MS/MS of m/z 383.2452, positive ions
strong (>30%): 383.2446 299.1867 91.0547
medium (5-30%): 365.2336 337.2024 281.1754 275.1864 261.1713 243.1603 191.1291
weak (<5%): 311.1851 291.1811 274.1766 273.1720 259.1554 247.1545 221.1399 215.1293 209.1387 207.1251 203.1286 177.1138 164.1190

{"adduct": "[M+H]+", "neutral_mass": "382.2369", "candidate_formulas": "C22H30N4O2 (+2.7 ppm), C22H38OS2 (+4.0 ppm), C19H40ClO3P (-6.4 ppm), C15H35N4O5P (+8.9 ppm); 42 CHNOPSFCl formulas within 10 ppm", "formula": "C22H30N4O2", "diagnostic_ions": "91.0547 = benzyl/tropylium", "smiles": "OCC1CCCCN1c1cc(N(Cc2ccccc2)CC2(CO)CC2)ncn1", "name": "(1-{[benzyl({6-[2-(hydroxymethyl)piperidin-1-yl]pyrimidin-4-yl})amino]methyl}cyclopropyl)methanol", "instrument": "Bruker timsTOF Pro 2", "collision_energy": "40 eV", "ccs": "195.7"}
